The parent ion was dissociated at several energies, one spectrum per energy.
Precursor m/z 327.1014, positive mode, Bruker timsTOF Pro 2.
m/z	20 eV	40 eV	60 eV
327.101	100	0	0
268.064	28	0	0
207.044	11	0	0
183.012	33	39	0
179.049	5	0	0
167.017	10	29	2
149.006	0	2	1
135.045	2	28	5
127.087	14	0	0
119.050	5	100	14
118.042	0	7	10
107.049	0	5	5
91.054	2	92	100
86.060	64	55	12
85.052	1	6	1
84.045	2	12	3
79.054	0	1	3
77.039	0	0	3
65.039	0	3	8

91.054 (C7H7+) becomes the base peak at high energy, while 327.101 (C14H19N2O5S+) holds that role at low energy.
Fragmented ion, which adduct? [M+H]+
Best-fit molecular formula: C14H18N2O5S
Any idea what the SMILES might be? CNC(=O)C1CN(S(=O)(=O)c2cccc3c2OCC3)CCO1
